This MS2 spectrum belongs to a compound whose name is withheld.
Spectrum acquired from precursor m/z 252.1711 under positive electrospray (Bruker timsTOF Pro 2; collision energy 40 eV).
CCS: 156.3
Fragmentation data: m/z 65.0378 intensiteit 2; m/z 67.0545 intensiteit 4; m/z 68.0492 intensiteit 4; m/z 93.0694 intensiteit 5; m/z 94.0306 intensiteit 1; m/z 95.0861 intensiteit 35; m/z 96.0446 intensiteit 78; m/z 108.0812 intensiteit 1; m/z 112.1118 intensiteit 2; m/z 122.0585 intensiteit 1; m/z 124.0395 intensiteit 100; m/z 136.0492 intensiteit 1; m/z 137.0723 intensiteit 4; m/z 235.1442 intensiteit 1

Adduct [M+H]+ -> M = 252.1711 - 1.0073 = 251.1638 Da
10 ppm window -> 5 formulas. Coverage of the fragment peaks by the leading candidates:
C13H21N3O2 +1.8 ppm, 100%
C10H22FN3O3 -2.8 ppm, 4%
C11H26NO3P -4.8 ppm, 3%
C8H22ClN7 +5.2 ppm, 45%
C12H26ClNO2 -5.5 ppm, 2%
On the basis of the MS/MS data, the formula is C13H21N3O2 (+1.8 ppm; 5 rings and double bonds).
Key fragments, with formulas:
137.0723 C7H9N2O+, loss of C6H13NO
124.0395 C6H6NO2+, loss of C7H16N2
96.0446 C5H6NO+, loss of C8H16N2O
95.0861 C7H11+, loss of C6H11N3O2
93.0694 C7H9+, loss of C6H13N3O2
68.0492 C4H6N+, loss of C9H16N2O2
67.0545 C5H7+, loss of C8H15N3O2
Fragment-to-structure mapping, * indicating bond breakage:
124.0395 *C(=O)CCc1ccon1
96.0446 *CCc1ccon1
95.0861 *CC(*)C1CCCC1
93.0694 *CC(*)C1CCCC1
The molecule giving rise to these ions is C(CN)(NC(=O)CCc1ccon1)C1CCCC1 (C13H21N3O2).
